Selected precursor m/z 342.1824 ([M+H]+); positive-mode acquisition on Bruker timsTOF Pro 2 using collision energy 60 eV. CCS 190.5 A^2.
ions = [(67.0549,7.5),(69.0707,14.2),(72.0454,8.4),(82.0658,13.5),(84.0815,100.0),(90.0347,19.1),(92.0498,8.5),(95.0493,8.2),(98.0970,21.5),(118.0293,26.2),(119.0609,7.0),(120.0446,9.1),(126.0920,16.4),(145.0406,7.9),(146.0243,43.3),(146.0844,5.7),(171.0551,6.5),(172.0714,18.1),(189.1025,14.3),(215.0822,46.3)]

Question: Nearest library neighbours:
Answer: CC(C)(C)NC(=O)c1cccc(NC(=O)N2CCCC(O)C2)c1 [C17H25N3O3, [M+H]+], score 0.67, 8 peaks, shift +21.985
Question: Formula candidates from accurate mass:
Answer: C9H21F6N7 (-3.3 ppm), C19H23N3O3 (+3.5 ppm), C16H27ClF3NO (+5.3 ppm), C13H28FN3O4S (-9.8 ppm); 41 CHNOPSFCl formulas within 10 ppm
Question: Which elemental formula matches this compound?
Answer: C19H23N3O3
Question: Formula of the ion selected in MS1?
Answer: C19H24N3O3+
Question: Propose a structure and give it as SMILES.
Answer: Cc1nc(-c2cccc(NC(=O)C3CCCCN(C)C3=O)c2)oc1C
